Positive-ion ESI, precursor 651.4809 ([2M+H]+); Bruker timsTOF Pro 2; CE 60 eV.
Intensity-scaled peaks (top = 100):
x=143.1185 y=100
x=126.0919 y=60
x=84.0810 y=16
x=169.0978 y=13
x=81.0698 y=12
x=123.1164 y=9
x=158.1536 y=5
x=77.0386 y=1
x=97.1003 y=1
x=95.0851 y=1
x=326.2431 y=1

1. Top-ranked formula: C17H31N3O3
2. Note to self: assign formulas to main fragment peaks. 169.0978 C8H13N2O2+, 143.1185 C7H15N2O+, 126.0919 C7H12NO+, 84.0810 C5H10N+, 81.0698 C6H9+
3. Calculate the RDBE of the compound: 4
4. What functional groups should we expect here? amide, alcohol, urea, piperidine
5. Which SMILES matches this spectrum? N(CC1(C(C)CCO)CCC1)C(=O)NC1CCN(C(C)=O)CC1
6. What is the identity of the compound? 1-(1-acetylpiperidin-4-yl)-3-{[1-(4-hydroxybutan-2-yl)cyclobutyl]methyl}urea
